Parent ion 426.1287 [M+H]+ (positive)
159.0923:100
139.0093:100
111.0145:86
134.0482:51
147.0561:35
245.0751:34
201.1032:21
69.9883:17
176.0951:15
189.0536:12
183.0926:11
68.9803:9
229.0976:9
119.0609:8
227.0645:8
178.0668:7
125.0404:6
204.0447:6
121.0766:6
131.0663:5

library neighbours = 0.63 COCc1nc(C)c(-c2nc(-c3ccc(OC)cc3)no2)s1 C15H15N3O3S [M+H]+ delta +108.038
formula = C22H20FN3O3S
smiles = Cc1nc(COc2ccc(F)cc2)sc1C(=O)Nc1ccccc1N1CCCC1=O
instrument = Bruker timsTOF Pro 2
collision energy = 60 eV
ccs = 205.9
